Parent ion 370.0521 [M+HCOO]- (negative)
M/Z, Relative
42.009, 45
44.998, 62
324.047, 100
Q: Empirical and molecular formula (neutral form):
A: C12H16BrN5O
Q: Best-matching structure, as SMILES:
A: c1(Br)ccc(OC)c(CNc2nnnn2CCC)c1
Q: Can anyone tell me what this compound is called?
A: N-(5-bromo-2-methoxybenzyl)-N-(1-propyl-1H-tetraazol-5-yl)amine
Q: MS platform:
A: Orbitrap ID-X
Q: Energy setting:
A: 20% (normalized)
